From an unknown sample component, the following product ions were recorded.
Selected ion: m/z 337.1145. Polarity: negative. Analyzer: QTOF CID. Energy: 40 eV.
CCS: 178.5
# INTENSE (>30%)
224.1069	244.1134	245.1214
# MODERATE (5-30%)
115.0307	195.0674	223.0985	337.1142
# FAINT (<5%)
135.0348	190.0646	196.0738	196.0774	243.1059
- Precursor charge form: [M-H]-
- Neutral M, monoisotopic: 338.1213
- Proposed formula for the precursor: C15H18FN4O2S-
- Can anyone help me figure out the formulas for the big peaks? 245.1214 C13H14FN4-, 223.0985 C13H11N4-, 195.0674 C11H7N4-
- What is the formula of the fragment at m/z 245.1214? C13H14FN4-
- Mass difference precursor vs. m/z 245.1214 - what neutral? C2H4O2S
- Neutral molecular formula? C15H19FN4O2S
- Total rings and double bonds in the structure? 8
- Predicted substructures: aniline nitrogen, sulfonamide, benzene ring, aryl fluoride
- Any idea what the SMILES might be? CCS(=O)(=O)Nc1cc(-c2nnc3n2CCCCC3)ccc1F
